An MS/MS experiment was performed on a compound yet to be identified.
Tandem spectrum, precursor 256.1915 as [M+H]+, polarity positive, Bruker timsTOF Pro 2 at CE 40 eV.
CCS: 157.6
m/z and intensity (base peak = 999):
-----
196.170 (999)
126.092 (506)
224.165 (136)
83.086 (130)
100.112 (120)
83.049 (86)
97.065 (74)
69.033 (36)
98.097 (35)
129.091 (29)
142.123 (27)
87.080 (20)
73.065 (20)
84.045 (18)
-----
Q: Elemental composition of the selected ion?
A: C14H26NO3+
Q: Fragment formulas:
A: 224.165 C13H22NO2+, 196.170 C12H22NO+, 126.092 C7H12NO+
Q: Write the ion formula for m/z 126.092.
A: C7H12NO+
Q: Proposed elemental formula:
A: C14H25NO3
Q: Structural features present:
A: ester, amide, methoxy, pyrrolidine
Q: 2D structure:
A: COC(=O)CC(C)(C)CC(=O)N1CC(C)C(C)C1
